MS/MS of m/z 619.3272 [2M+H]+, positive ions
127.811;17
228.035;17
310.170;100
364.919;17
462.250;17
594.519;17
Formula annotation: C17H19N5O
Instrument: Bruker timsTOF Pro 2
Collision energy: 20 eV
Collision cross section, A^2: 267.0
